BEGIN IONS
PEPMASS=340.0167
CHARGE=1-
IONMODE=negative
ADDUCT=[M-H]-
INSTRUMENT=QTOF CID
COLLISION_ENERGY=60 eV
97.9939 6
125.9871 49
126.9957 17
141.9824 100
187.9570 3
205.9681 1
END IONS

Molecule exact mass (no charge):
341.0237
Parent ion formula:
C13H11ClN3O4S-
For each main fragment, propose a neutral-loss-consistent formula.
187.9570 C6H3ClNO2S-; 126.9957 C6H4ClO-
Note: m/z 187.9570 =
C6H3ClNO2S-
For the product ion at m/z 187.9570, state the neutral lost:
C7H8N2O2
Predicted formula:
C13H12ClN3O4S
IHD?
9
Which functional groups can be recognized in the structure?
phenol; aniline nitrogen; sulfonamide; urea; benzene ring; aryl chloride
Can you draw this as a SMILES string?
NC(=O)Nc1cccc(NS(=O)(=O)c2cc(Cl)ccc2O)c1
